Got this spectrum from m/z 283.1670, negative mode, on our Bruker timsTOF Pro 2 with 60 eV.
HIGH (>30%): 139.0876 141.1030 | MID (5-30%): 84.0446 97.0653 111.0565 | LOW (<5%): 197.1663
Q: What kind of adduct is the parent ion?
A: [M-H]-
Q: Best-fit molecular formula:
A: C14H24N2O4
Q: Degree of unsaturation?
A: 4
Q: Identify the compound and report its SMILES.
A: CC(=O)NC1CCCN(C(=O)CC(C)(C)CC(=O)O)C1
Q: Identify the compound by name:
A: 5-(3-acetamidopiperidin-1-yl)-3,3-dimethyl-5-oxopentanoic acid
